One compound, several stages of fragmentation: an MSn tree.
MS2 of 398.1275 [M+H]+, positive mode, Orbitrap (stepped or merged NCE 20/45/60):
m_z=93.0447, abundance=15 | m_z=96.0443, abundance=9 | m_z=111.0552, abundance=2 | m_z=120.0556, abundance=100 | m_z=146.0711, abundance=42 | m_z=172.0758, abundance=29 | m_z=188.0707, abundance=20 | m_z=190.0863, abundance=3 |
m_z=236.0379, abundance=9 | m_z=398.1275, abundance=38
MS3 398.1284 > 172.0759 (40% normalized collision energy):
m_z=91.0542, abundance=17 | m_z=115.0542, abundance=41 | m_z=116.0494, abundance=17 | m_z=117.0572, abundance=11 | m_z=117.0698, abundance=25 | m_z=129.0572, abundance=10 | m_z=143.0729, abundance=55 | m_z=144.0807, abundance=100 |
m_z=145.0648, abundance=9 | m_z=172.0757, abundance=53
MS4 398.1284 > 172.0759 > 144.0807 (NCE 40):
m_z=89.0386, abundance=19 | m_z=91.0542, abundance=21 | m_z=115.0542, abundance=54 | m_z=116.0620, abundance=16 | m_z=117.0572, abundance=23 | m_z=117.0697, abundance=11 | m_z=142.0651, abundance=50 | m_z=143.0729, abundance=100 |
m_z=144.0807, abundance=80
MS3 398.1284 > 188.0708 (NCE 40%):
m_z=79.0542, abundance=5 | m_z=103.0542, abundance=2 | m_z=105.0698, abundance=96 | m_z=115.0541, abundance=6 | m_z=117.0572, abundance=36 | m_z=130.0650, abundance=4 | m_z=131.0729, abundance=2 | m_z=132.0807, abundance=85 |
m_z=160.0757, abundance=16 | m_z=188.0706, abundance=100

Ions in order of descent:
C19H20N5O3S+ -(C8H10N4O2S)-> C11H10NO+ -(CO)-> C10H10N+
Formula: C19H19N5O3S
Smiles: CC(NS(=O)(=O)c1cc2c3c(c1)CC(=O)N3CCC2)c1nnc2ccccn12
